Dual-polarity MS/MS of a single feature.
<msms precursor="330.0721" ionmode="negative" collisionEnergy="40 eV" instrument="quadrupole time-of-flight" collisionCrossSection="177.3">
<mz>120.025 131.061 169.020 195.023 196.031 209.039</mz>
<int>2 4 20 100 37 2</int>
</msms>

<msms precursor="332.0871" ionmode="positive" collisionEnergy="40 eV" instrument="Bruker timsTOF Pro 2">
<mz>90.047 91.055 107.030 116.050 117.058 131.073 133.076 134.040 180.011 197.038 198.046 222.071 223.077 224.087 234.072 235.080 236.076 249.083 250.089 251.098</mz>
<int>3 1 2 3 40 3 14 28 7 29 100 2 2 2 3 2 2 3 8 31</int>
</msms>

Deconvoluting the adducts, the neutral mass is 331.0794 from 330.0721 as [M-H]-, 331.0798 from 332.0871 as [M+H]+.
What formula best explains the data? C16H14FN3O2S. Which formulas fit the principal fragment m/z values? from the [M+H]+ precursor, 251.098 C16H12FN2+; 249.083 C16H10FN2+; 180.011 C8H6NO2S+; 134.040 C8H5FN+; 117.058 C8H7N+. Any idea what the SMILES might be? c1c(F)ccc(CN2CCc3ccc(S(N)(=O)=O)cc32)c1C#N.
